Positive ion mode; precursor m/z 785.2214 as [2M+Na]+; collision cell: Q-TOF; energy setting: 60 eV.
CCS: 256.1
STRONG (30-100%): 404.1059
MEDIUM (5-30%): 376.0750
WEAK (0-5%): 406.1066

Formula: C17H20FN3O4S
